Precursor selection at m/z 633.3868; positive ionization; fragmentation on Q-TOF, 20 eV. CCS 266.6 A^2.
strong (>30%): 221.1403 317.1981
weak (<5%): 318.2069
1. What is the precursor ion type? [2M+H]+
2. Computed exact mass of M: 316.1899
3. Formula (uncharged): C17H24N4O2
4. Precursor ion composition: C34H49N8O4+
5. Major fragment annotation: 317.1981 C17H25N4O2+; 221.1403 C11H17N4O+
6. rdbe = 8
7. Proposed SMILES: CCc1ccc(C2CC(C)CCN2C(=O)Nc2cnn(C)c2)o1
